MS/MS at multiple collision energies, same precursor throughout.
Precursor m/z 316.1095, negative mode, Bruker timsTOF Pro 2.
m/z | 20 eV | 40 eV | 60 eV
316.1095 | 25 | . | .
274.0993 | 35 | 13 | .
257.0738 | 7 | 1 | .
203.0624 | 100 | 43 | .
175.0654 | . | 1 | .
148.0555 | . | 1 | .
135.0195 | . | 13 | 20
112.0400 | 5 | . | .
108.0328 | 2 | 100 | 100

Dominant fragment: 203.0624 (C11H8FN2O-) at low energy, 108.0328 (C5H4N2O-) at high energy.
Adduct:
[M-H]-
Identify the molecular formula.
C16H16FN3O3
Structural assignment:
CC(=O)NC(C)C(=O)Nc1ccc(Oc2ccc(F)cc2)cn1
